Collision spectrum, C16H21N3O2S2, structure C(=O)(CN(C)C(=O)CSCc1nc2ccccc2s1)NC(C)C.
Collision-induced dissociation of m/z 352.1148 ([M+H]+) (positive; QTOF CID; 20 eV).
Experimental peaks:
114.056, 4 | 131.118, 15 | 148.023, 7 | 179.994, 3 | 194.010, 14 | 222.005, 100 | 293.042, 59 | 352.115, 38
CCS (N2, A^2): 179.3
